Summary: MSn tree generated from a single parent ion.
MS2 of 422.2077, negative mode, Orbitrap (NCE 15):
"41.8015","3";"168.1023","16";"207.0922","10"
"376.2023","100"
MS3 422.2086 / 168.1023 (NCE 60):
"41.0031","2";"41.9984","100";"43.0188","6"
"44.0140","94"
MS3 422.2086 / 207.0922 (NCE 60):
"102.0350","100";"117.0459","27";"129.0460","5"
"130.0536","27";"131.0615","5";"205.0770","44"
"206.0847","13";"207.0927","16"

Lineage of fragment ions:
C24H28N3O4-, minus C15H14N2O2 gives C9H14NO2-
C24H28N3O4-, minus C10H17NO4 gives C14H11N2-
Identify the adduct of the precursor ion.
[M+HCOO]-
State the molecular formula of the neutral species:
C23H27N3O2
SMILES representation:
O=C(NC1CCCCCC1CO)C(c1ccccc1)n1cnc2ccccc21
